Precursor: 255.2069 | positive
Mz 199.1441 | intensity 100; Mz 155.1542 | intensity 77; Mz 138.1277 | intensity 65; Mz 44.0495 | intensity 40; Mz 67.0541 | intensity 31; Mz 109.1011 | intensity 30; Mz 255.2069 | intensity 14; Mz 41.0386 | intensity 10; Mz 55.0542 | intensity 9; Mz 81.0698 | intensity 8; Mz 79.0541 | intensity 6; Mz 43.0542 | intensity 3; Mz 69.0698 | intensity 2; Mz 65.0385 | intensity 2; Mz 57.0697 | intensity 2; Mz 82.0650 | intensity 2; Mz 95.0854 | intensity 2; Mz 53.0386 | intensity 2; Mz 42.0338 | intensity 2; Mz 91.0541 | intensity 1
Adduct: [M+H]+
Formula: C14H26N2O2
Smiles: CC(C)(C)OC(=O)NC1CCCC12CCNCC2
Instrument: Orbitrap ID-X, MSn scans merged into one pseudo-MS2
Collision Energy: stepped or merged NCE 20/30/40/60
